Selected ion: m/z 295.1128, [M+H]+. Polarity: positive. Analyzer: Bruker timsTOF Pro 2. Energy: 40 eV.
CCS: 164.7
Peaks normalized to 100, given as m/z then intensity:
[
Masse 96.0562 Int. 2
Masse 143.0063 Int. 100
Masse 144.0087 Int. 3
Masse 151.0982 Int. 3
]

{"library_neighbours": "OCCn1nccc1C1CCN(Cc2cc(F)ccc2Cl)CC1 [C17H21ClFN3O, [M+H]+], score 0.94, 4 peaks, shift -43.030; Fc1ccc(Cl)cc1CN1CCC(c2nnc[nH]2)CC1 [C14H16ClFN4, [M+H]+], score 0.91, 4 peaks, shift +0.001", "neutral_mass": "294.1048", "formula": "C14H16ClFN4", "precursor_ion": "C14H17ClFN4+", "rdbe": "8", "smiles": "Fc1cc(Cl)ccc1CN1CCC(c2nnc[nH]2)CC1", "name": "1-[(4-chloro-2-fluorophenyl)methyl]-4-(4H-1,2,4-triazol-3-yl)piperidine"}
